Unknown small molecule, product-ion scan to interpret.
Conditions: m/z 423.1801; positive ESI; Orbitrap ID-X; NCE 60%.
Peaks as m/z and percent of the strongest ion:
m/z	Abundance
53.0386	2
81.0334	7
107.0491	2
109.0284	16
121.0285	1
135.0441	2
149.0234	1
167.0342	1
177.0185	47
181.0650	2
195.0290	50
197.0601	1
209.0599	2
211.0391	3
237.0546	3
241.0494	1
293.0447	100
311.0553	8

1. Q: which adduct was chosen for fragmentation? [M+H]+
2. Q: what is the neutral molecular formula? C25H26O6
3. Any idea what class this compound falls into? Isoflavans
4. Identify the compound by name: 8-prenylluteone
5. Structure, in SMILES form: CC(C)=CCc1c(O)c(CC=C(C)C)c2occ(-c3ccc(O)cc3O)c(=O)c2c1O
